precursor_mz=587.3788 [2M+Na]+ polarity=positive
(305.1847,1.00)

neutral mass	282.1943
formula	C15H26N2O3
fragments	305.1847 C15H26N2NaO3+
instrument	Bruker timsTOF Pro 2
collision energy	20/40/60 eV combined
ccs	248.3
